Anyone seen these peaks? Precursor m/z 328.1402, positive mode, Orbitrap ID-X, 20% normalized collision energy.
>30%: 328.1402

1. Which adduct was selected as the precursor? [M+H]+
2. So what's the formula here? C16H17N5O3
